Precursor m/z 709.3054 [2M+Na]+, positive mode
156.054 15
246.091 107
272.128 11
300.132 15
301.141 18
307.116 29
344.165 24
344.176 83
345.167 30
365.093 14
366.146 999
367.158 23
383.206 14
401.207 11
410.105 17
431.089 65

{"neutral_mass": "343.1584", "formula": "C20H22FNO3", "groups": "amide, alcohol, benzene ring, aryl fluoride", "smiles": "O=C(NC(CCO)C1CC1)c1cccc(COc2cccc(F)c2)c1", "instrument": "Bruker timsTOF Pro 2", "collision_energy": "stepped 20/40/60 eV", "ccs": "248.6"}
